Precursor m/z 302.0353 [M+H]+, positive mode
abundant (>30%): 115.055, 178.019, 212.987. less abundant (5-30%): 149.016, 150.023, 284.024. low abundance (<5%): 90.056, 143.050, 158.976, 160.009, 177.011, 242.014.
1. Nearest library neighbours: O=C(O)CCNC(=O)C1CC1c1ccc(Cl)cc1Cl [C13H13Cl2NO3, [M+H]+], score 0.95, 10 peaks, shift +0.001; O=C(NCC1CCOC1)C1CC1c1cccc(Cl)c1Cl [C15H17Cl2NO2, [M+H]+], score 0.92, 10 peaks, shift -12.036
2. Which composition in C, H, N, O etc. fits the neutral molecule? C13H13Cl2NO3
3. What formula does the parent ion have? C13H14Cl2NO3+
4. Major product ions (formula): 284.024 C13H12Cl2NO2+; 242.014 C11H10Cl2NO+; 212.987 C10H7Cl2O+; 150.023 C9H7Cl+; 149.016 C9H6Cl+; 143.050 C10H7O+; 115.055 C9H7+
5. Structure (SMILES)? Clc1c(Cl)cccc1C1CC1C(=O)NCCC(=O)O
6. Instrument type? Bruker timsTOF Pro 2
7. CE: stepped 20/40/60 eV
8. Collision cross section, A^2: 165.8
